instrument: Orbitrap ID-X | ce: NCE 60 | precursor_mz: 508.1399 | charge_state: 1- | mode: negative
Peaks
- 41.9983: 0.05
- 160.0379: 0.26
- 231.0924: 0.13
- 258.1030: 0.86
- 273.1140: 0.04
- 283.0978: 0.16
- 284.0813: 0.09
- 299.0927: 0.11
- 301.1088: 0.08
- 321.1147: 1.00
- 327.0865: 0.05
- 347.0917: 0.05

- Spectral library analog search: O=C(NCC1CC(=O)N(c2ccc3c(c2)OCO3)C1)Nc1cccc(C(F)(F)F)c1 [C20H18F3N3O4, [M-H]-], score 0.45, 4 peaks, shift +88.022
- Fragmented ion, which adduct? [M-H]-
- What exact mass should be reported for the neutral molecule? 509.1475
- Candidate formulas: C24H30ClFN3O2PS (+0.6 ppm), C26H19F4N5O2 (-0.6 ppm), C16H31ClF6N3O2PS (+0.9 ppm), C17H27F4N3O8S (+3.3 ppm), C28H28FNO3S2 (-4.5 ppm); 201 CHNOPSFCl formulas within 5 ppm
- Suggest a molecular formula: C26H19F4N5O2
- Label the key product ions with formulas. 283.0978 C18H11N4-; 273.1140 C17H13N4-; 258.1030 C17H12N3-; 231.0924 C16H11N2-; 160.0379 C7H5F3N-; 41.9983 CNO-
- What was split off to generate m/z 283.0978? C8H7F4NO2
- Annotated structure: c1(NC(=O)Nc2cccc(C(F)(F)F)c2)ccc(-c2ccc(-c3ncc(C)[nH]3)c3c2CNC3=O)c(F)c1
